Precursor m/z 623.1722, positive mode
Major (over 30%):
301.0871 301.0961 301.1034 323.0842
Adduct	[2M+Na]+
Neutral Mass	300.0910
Formula	C16H13FN2O3
Instrument	Bruker timsTOF Pro 2
Collision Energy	40 eV
Ccs	239.5
